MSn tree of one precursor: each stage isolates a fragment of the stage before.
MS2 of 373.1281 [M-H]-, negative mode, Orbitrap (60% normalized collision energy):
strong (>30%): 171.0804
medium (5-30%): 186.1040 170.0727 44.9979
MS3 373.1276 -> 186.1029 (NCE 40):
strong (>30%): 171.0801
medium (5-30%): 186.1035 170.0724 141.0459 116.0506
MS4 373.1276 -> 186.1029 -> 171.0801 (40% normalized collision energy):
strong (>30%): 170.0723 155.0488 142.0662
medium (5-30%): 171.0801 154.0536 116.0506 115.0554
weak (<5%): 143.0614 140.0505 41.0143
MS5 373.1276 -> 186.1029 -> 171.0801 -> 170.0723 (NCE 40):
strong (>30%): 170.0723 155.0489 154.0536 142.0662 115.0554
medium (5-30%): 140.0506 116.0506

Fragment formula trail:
C19H16F3N4O- -(C8H4F3NO)-> C11H12N3- -(CH3)-> C10H9N3- -(H)-> C10H8N3-
Elemental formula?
C19H17F3N4O
Propose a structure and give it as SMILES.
Cc1nn(C)c(NC(=O)NCc2cc(F)c(F)c(F)c2)c1-c1ccccc1
